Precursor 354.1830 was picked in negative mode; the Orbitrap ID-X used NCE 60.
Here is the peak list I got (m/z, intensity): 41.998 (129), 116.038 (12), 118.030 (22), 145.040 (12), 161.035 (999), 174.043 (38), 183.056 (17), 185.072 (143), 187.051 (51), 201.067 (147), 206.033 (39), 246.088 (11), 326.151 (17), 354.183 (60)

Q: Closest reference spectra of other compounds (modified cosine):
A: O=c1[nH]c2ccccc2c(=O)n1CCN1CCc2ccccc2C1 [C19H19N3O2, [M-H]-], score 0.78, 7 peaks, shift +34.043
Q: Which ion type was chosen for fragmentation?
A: [M-H]-
Q: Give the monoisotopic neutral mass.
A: 355.1896
Q: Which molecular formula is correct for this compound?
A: C20H25N3O3
Q: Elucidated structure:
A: O=C(CCCn1c(=O)[nH]c2ccccc2c1=O)NCCC1=CCCCC1
